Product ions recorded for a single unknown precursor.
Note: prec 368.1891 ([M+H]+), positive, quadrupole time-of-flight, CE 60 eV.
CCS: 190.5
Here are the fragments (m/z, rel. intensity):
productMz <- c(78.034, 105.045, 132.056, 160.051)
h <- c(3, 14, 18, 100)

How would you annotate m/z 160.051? C8H6N3O+
Empirical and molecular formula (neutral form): C20H22FN5O
How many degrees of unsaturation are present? 12
What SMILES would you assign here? Cc1ccn2ncc(C(=O)N3CCN(Cc4ccc(F)cc4)CC3C)c2n1
